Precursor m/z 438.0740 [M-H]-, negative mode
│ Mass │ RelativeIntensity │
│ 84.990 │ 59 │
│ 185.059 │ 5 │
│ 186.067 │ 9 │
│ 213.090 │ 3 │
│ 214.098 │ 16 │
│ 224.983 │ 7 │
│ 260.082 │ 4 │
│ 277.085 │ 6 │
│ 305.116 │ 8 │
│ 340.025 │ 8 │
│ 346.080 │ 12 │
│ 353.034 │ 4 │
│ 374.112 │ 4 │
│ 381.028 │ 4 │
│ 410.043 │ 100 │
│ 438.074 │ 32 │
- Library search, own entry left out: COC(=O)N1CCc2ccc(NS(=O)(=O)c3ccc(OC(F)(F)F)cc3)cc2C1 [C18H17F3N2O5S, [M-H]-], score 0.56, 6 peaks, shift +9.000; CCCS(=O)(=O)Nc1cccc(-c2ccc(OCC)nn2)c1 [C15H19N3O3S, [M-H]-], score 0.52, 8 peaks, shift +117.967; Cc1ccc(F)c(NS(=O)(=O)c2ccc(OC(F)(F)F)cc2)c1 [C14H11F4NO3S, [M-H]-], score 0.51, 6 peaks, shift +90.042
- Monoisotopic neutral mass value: 439.0814
- What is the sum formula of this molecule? C19H16F3N3O4S
- Formula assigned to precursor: C19H15F3N3O4S-
- For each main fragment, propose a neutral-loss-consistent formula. 410.043 C17H11F3N3O4S-; 214.098 C12H12N3O-; 186.067 C10H8N3O-; 84.990 CF3O-
- Note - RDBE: 12
- Best-matching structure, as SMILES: CCOc1ccc(-c2cccc(NS(=O)(=O)c3ccc(OC(F)(F)F)cc3)c2)nn1
- Instrument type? Orbitrap ID-X
- Energy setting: NCE 45
